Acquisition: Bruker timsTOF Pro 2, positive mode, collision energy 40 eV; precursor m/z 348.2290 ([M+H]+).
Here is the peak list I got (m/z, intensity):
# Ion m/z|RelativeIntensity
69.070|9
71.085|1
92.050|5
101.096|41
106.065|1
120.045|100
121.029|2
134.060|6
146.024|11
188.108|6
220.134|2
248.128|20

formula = C19H29N3O3
smiles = CCC(C)C(OC)C(=O)Nc1ccc(C(=O)N2CCN(C)CC2)cc1
